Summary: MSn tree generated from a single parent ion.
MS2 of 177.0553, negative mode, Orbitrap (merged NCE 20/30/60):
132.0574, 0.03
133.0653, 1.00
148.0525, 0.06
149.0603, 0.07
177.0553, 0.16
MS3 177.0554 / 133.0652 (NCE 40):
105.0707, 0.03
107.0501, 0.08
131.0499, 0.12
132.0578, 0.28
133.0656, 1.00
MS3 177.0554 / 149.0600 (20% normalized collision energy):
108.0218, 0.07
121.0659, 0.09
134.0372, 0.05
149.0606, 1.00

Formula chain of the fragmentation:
C10H9O3-, minus CO2 gives C9H9O-
C10H9O3-, minus CO gives C9H9O2-
adduct	[M-H]-
formula	C10H10O3
smiles	Cc1cccc2c1OC(C(=O)O)C2
